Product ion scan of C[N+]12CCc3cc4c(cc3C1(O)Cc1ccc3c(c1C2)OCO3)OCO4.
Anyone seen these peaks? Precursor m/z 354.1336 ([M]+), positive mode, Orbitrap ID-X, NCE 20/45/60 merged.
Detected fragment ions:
149.0596,13 [C9H9O2+]
165.0546,6 [C9H9O3+]
188.0706,30 [C11H10NO2+]
189.0783,31 [C11H11NO2+]
206.0811,6 [C11H12NO3+]
247.0754,6
275.0704,7 [C18H11O3+]
354.1333,100 [C20H20NO5+]
